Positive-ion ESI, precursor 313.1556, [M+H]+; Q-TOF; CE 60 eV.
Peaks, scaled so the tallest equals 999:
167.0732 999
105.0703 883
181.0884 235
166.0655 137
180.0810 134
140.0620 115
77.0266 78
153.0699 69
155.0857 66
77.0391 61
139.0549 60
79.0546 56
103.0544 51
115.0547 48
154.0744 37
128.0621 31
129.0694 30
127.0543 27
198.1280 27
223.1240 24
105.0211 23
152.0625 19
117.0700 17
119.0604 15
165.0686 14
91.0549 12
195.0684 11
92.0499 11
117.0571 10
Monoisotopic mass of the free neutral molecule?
312.1474
m/z 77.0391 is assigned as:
C6H5+
m/z 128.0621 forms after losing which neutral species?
C8H13N2O3
Assigned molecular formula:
C18H20N2O3
Degree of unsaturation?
10
Structure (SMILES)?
c1(C)ccccc1CC(C)N(C)C(=O)c1ccnc(C(=O)O)c1
